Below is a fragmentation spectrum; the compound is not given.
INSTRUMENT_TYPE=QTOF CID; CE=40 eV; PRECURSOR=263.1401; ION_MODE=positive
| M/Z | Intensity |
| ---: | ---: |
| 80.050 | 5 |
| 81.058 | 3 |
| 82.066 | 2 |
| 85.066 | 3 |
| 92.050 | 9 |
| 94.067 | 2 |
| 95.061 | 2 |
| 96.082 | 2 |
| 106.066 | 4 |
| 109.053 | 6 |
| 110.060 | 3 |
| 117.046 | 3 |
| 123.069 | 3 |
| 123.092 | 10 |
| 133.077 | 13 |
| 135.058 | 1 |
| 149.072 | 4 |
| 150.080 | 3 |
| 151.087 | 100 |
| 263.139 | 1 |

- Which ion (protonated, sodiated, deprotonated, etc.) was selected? [M+H]+
- Predicted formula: C14H18N2O3
- Which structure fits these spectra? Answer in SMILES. Cc1ccc2c(n1)OCCN2C(=O)C1CCOCC1
